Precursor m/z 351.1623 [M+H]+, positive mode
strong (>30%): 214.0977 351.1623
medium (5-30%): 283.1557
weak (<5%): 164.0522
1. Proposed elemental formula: C17H20F2N4O2
2. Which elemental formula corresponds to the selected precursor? C17H21F2N4O2+
3. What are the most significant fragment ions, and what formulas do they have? 283.1557 C16H19N4O+; 214.0977 C12H12N3O+
4. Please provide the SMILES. C1(OC(F)F)CCN(C(=O)c2cnn(-c3ccccn3)c2C(C)C)C1
5. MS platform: Orbitrap ID-X
6. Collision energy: NCE 20%
